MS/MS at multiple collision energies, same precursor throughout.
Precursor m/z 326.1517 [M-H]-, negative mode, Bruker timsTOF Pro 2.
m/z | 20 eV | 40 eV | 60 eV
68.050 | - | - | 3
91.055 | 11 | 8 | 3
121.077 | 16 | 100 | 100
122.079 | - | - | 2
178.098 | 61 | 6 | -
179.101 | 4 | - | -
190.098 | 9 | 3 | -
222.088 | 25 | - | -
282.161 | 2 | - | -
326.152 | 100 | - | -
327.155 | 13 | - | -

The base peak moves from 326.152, C18H20N3O3-, at the lowest energy to 121.077, C7H9N2-, at the highest.
1. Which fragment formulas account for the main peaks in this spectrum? 222.088 C10H12N3O3-, 178.098 C9H12N3O-, 121.077 C7H9N2-, 91.055 C7H7-
2. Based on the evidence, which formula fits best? C18H21N3O3
3. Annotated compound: 2-(1-{5H,6H,7H,8H-imidazo[1,2-a]pyridin-3-yl}-N-(2-phenylethyl)formamido)acetic acid
4. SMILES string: O=C(O)CN(CCc1ccccc1)C(=O)c1cnc2n1CCCC2
